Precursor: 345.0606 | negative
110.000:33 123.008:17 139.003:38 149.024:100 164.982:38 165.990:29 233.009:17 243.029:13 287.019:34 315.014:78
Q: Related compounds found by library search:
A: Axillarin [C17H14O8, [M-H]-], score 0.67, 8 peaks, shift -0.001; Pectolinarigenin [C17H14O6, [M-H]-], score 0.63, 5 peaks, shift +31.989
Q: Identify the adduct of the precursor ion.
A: [M-H]-
Q: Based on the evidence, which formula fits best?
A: C17H14O8
Q: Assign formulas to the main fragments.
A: 315.014 C15H7O8-, 287.019 C14H7O7-, 149.024 C8H5O3-, 123.008 C6H3O3-
Q: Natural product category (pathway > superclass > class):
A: Shikimates and Phenylpropanoids; Flavonoids
Q: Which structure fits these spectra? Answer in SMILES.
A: COc1c(O)ccc(O)c1-c1cc(=O)c2c(O)cc(O)c(OC)c2o1
Q: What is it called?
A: Ganhuangenin
Q: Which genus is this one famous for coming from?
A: Scutellaria
Q: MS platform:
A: Orbitrap ID-X
Q: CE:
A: NCE 60
